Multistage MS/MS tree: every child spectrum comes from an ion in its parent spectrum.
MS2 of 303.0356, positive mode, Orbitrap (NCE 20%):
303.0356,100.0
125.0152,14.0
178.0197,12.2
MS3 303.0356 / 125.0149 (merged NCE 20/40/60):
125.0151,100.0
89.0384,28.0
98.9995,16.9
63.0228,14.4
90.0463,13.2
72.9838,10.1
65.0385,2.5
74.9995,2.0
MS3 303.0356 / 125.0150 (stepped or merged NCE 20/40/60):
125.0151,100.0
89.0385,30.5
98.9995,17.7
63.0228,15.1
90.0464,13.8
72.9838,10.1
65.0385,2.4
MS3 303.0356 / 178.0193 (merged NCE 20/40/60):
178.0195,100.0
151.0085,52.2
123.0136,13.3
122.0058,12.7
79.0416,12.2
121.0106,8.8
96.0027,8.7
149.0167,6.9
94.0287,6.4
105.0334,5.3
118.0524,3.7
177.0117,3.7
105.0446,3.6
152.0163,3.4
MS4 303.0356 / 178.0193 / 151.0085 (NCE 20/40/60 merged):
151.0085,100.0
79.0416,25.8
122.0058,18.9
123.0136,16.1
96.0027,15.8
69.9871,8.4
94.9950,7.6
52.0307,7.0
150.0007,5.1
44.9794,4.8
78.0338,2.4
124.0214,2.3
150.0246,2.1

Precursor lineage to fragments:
C15H12ClN2OS+, minus C8H6N2OS gives C7H6Cl+
C15H12ClN2OS+, minus C8H6N2OS gives C7H6Cl+
C15H12ClN2OS+, minus C7H6Cl gives C8H6N2OS+, minus CHN gives C7H5NOS+
In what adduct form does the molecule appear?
[M+H]+
State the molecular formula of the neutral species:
C15H11ClN2OS
Annotated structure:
Clc1cccc(CSc2ccc(-c3ccco3)nn2)c1
